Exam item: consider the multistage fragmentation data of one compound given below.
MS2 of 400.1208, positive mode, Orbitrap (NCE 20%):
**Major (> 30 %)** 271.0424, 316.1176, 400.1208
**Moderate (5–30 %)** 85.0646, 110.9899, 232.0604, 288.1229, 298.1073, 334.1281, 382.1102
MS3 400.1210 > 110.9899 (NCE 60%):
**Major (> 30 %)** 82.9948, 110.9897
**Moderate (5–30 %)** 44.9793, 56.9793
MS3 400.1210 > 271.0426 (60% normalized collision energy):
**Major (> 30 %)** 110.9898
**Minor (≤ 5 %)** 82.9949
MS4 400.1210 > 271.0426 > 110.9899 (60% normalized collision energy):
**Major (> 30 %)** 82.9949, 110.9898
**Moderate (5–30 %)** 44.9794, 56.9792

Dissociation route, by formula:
C21H22NO5S+ -(C16H19NO4)-> C5H3OS+
C21H22NO5S+ -(C6H11NO2)-> C15H11O3S+ -(C10H8O2)-> C5H3OS+
adduct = [M+H]+
formula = C21H21NO5S
smiles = COc1cccc(C2C(C(=O)c3cccs3)=C(O)C(=O)N2CC2CCCO2)c1
